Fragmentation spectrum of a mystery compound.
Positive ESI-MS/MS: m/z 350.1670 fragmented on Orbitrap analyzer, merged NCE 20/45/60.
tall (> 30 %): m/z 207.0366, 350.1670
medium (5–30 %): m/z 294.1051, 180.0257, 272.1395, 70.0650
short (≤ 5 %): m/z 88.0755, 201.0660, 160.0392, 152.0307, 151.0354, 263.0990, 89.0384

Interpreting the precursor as [M+H]+ gives M = 350.1670 - 1.0073, i.e. 349.1597 Da.
Note: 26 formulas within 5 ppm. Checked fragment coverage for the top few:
C12H23N5O7 -0.1 ppm, 91%
C18H21F2N3O2 -1.3 ppm, 100%
C9H23F3N7O2P -1.6 ppm, 95%
The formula C18H21F2N3O2 best accounts for the observed fragments, at -1.3 ppm and RDBE 9.
Taking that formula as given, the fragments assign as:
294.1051 C14H14F2N3O2+, loss of butene (C4H8)
207.0366 C10H5F2N2O+, loss of C8H17NO
201.0660 C11H9N2O2+, loss of C7H13F2N
88.0755 C4H10NO+, loss of C14H12F2N2O
70.0650 C4H8N+, loss of C14H14F2N2O2
Fragment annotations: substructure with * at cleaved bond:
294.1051 *n1cc(C(=O)N2CC(C)(O)C2)c(-c2ccc(F)cc2F)n1
207.0366 *C(=O)c1cn(*)nc1-c1ccc(F)cc1F
88.0755 *N1CC(C)(O)C1
70.0650 *N1CC(*)(C)C1
Taken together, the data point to 1-[1-tert-butyl-3-(2,4-difluorophenyl)-1H-pyrazole-4-carbonyl]-3-methylazetidin-3-ol (C18H21F2N3O2; CC(C)(C)n1cc(C(=O)N2CC(C)(O)C2)c(-c2ccc(F)cc2F)n1).
